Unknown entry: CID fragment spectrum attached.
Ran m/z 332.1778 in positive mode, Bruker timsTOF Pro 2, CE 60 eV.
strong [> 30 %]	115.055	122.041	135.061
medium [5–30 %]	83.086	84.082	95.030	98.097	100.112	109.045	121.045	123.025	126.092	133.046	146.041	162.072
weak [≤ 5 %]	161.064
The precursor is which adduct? [M+H]+
What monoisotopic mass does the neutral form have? 331.1696
Elemental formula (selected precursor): C18H23FN3O2+
Base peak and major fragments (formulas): 162.072 C10H9FN+, 109.045 C7H6F+, 100.112 C6H14N+, 98.097 C6H12N+, 83.086 C6H11+
Identify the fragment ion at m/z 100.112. C6H14N+
To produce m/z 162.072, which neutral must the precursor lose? C8H14N2O2
Are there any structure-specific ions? 109.045 = fluorobenzyl, 84.082 = tetrahydropyridinium (piperidine type)
Formula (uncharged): C18H22FN3O2
DBE: 9
Present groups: urea, benzene ring, piperidine, aryl fluoride
What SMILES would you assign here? N(CCc1coc(-c2ccc(F)cc2)n1)C(=O)N1CCCC(C)C1
